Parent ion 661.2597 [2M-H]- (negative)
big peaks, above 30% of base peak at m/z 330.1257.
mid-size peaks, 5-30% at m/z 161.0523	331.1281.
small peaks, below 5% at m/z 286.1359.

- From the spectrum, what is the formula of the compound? C17H18FN3O3
- Detected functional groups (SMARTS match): carboxylic acid; amide; benzene ring; piperidine; pyrazole; aryl fluoride
- What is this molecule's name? rac-(2R,4R)-1-[1-(4-fluorophenyl)-1H-pyrazole-3-carbonyl]-2-methylpiperidine-4-carboxylic acid
- Putative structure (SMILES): CC1CC(C(=O)O)CCN1C(=O)c1ccn(-c2ccc(F)cc2)n1
- MS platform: Bruker timsTOF Pro 2
- Energy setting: 20/40/60 eV combined
- CCS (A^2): 249.2
